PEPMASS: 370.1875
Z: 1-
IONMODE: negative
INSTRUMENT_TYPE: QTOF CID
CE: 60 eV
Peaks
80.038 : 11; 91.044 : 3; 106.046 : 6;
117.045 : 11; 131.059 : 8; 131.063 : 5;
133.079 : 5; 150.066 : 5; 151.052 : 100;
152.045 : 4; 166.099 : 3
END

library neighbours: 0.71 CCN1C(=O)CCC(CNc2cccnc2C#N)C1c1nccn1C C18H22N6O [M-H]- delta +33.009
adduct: [M-H]-
neutral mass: 371.1957
candidate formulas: C11H29N7O5S (-0.8 ppm), C16H29ClF3N3O (-0.9 ppm), C19H25N5O3 (-2.6 ppm), C14H31ClFN5OS (+7.0 ppm), C10H30N9O2PS (-8.9 ppm); 49 CHNOPSFCl formulas within 10 ppm
formula: C19H25N5O3
fragments: 166.099 C8H12N3O-; 151.052 C7H7N2O2-; 150.066 C7H8N3O-; 133.079 C8H9N2-; 131.063 C8H7N2-; 117.045 C7H5N2-; 80.038 C4H4N2-
groups: amide, aniline nitrogen, nitro, benzene ring, pyrazole
smiles: Cc1cc(NCC2CCn3ncc(C(=O)NC(C)C)c3C2)ccc1[N+](=O)[O-]
